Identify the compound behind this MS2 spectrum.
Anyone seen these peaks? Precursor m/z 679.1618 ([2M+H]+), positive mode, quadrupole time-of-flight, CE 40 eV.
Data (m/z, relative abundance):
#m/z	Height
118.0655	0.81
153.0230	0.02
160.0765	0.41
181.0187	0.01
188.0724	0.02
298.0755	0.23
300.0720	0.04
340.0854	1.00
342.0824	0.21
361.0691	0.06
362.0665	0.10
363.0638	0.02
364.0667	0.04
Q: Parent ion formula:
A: C36H29Cl2N6O4+
Q: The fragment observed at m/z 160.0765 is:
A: C10H10NO+
Q: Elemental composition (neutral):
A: C18H14ClN3O2
Q: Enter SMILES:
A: CC(=O)N1c2ccccc2CC1c1nc(-c2cccc(Cl)c2)no1
